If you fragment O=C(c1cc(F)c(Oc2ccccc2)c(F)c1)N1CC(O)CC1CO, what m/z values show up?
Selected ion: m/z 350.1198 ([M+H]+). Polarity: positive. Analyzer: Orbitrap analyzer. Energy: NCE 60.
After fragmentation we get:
Product m/z         relative abundance  Annotation
===========================================================
51.0229             39                  C4H3+
55.0542             56                  C4H7+
77.0384             131                 C6H5+
80.0493             35                  C5H6N+
82.0650             94                  C5H8N+
95.0490             475                 C6H7O+
100.0756            104                 C5H10NO+
151.0353            161
157.0094            347                 C7H3F2O2+
157.0447            183                 C11H6F+
177.0510            999                 C11H7F2+
185.0397            38                  C12H6FO+
186.0475            53                  C12H7FO+
205.0459            585                 C12H7F2O+
233.0409            658                 C13H7F2O2+
